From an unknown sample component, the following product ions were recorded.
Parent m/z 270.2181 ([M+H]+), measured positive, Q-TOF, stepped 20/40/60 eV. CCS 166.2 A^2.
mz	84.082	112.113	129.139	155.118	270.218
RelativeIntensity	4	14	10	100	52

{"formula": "C14H27N3O2", "smiles": "N(CC1(OC)CCC1)C(=O)NC1CCC(N(C)C)C1"}
